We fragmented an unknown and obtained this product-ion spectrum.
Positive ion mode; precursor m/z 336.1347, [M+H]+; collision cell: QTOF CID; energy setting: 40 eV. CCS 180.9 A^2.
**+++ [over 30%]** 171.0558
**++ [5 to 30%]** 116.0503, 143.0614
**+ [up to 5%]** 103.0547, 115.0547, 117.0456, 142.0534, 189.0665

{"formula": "C19H17N3O3", "smiles": "O=C(NCC(C(=O)O)c1ccccc1)c1ccc(-n2cccn2)cc1"}
